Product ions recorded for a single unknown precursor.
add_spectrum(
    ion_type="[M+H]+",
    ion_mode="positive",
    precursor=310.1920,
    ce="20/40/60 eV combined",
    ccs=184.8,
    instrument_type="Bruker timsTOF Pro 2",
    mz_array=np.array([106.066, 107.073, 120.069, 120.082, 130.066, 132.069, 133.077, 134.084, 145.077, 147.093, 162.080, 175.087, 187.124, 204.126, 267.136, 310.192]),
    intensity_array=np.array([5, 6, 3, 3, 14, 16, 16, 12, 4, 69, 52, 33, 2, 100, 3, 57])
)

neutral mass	309.1841
precursor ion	C19H24N3O+
fragments	204.126 C12H16N2O+, 175.087 C10H11N2O+, 162.080 C9H10N2O+, 147.093 C9H11N2+, 134.084 C8H10N2+, 133.077 C8H9N2+, 132.069 C8H8N2+, 130.066 C9H8N+
formula	C19H23N3O
rdbe	10
groups	lactam, aniline nitrogen, benzene ring, pyridine
smiles	CCCN1C(=O)CCc2cc(NCc3ccc(C)cn3)ccc21
